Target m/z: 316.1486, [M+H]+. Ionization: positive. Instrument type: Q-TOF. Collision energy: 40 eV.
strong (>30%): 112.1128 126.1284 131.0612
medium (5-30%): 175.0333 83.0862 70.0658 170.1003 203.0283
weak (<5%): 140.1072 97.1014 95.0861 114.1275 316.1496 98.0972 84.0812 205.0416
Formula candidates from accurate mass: C17H21N3OS (+2.5 ppm), C9H20ClF2N7O (+8.7 ppm), C8H20F2N7O2P (+9.2 ppm); 35 CHNOPSFCl formulas within 10 ppm. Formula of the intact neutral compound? C17H21N3OS. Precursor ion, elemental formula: C17H22N3OS+. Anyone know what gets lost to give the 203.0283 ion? C7H15N. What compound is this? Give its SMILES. CC1CC(C)CN(C(=O)CSc2ncnc3ccccc23)C1. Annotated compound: 1-(3,5-dimethylpiperidin-1-yl)-2-(quinazolin-4-ylsulfanyl)ethan-1-one.
